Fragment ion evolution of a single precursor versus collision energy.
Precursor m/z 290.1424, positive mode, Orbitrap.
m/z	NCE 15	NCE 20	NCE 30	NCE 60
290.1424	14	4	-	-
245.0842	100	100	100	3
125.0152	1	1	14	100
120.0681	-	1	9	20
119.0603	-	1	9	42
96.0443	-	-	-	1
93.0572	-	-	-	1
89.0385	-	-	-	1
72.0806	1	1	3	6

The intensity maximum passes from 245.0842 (C14H14ClN2+) at low energy to 125.0152 (C7H6Cl+) at high energy.
1. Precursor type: [M+H]+
2. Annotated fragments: 245.0842 C14H14ClN2+, 125.0152 C7H6Cl+, 120.0681 C7H8N2+, 119.0603 C7H7N2+
3. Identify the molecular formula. C16H20ClN3
4. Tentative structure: CN(C)CCN(Cc1ccc(Cl)cc1)c1ccccn1
5. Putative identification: Chloropyramine
